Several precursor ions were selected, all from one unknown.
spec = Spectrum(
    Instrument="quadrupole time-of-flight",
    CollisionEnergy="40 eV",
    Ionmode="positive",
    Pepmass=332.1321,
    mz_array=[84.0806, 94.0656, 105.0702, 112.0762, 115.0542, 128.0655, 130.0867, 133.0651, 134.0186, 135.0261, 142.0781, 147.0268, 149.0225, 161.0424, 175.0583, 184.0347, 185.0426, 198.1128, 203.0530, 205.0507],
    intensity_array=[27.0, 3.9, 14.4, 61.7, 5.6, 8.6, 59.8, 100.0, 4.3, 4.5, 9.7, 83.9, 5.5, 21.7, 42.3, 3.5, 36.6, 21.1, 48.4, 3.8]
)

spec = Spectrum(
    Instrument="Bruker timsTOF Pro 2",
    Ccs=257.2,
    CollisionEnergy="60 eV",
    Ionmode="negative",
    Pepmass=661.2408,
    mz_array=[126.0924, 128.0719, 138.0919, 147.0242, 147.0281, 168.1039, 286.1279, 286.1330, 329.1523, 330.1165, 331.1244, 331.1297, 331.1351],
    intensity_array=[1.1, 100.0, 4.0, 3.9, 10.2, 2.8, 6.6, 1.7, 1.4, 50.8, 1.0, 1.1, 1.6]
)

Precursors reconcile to 331.1248 from 332.1321 as [M+H]+; 331.1240 from 661.2408 as [2M-H]-.
formula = C18H21NO3S
fragments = from the [2M-H]- precursor, 330.1165 C18H20NO3S-; 286.1279 C17H20NOS-; 147.0281 C9H7S-; 138.0919 C8H12NO-; 128.0719 C6H10NO2-
smiles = O=C(O)C1CCN(C(=O)CCCc2csc3ccccc23)CC1
name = 1-[4-(1-benzothiophen-3-yl)butanoyl]piperidine-4-carboxylic acid
